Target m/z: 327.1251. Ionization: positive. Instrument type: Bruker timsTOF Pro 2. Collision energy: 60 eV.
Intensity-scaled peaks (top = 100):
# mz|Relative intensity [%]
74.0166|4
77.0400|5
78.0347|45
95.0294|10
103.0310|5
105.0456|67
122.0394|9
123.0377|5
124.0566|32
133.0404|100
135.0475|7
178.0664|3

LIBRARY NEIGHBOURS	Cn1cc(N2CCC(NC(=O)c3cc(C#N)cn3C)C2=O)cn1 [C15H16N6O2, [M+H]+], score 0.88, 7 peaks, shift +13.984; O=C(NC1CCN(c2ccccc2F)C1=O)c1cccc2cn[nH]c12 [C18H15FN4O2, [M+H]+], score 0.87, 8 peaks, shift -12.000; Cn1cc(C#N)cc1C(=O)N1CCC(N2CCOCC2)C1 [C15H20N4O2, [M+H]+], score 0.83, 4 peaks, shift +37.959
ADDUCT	[M+H]+
FORMULA	C17H15FN4O2
FRAGMENTS	124.0566 C7H7FN+, 122.0394 C7H5FN+, 95.0294 C6H4F+
GROUPS	amide; lactam; nitrile; benzene ring; aryl fluoride
SMILES	Cn1cc(C#N)cc1C(=O)NC1CCN(c2ccccc2F)C1=O
